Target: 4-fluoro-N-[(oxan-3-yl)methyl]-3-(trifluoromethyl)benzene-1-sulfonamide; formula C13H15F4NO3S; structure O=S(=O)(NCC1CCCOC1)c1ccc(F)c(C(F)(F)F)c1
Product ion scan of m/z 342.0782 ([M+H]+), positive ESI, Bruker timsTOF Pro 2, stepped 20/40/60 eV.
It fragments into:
99.081;84 101.039;43 138.070;19 152.085;85 163.019;100 191.054;69 256.004;36 256.011;99
